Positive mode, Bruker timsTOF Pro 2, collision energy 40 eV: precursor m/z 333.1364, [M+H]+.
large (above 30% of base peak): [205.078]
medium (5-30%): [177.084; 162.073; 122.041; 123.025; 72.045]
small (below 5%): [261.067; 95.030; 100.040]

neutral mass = 332.1285
formula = C16H17FN4O3
precursor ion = C16H18FN4O3+
smiles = CC1(c2nnc(-c3cccc(F)c3)o2)CN(C(=O)C2(O)CNC2)C1
